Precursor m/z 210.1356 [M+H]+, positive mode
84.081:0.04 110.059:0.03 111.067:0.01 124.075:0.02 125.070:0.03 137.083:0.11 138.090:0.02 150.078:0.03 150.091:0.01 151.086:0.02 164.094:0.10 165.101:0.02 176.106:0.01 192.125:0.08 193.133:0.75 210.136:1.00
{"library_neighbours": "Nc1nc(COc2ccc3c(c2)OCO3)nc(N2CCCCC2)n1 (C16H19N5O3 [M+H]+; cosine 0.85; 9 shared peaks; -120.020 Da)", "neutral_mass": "209.1277", "formula": "C9H15N5O", "rdbe": "5", "smiles": "N=c1nc(N2CCCCC2)cc(N)n1O", "name": "minoxidil", "instrument": "Orbitrap ID-X", "collision_energy": "NCE 20%"}
